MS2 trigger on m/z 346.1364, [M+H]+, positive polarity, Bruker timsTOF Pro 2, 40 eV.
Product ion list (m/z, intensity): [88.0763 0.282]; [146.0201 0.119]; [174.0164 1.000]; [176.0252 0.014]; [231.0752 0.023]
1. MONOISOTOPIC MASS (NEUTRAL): 345.1300
2. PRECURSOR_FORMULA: C15H19F3N3O3+
3. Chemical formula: C15H18F3N3O3
4. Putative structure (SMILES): CCC(NC(=O)c1cccnc1C(F)(F)F)C(=O)N1CCOCC1
5. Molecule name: N-[1-(morpholin-4-yl)-1-oxobutan-2-yl]-2-(trifluoromethyl)pyridine-3-carboxamide
